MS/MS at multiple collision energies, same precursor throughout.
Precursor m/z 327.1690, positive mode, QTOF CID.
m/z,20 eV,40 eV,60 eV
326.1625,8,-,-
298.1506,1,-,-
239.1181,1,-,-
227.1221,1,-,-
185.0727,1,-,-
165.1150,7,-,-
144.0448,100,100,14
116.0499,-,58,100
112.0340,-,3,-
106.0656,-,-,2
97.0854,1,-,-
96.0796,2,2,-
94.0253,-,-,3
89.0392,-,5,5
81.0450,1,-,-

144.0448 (C9H6NO+) dominates at low energy and 116.0499 (C8H6N+) at high energy.
Q: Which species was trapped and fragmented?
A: [M+Na]+
Q: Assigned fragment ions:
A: 144.0448 C9H6NO+; 116.0499 C8H6N+
Q: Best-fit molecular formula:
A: C17H24N2O3
Q: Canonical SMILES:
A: COCCN1CCCN(C(=O)C(C)c2ccccc2)CC1=O
